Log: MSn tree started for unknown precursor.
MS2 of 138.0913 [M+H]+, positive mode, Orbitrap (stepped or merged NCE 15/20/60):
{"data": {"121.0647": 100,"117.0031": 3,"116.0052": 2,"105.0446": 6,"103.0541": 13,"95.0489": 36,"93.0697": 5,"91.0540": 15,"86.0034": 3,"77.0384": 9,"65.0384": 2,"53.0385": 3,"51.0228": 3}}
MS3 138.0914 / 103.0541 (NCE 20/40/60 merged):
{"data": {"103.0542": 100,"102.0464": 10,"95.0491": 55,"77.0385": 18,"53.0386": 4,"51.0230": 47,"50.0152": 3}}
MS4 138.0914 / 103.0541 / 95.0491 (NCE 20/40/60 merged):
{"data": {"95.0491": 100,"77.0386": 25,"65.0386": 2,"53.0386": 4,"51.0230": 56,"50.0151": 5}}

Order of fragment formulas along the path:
C8H12NO+, minus H5NO gives C8H7+
formula: C8H11NO
smiles: NCCc1ccc(O)cc1
name: tyramine
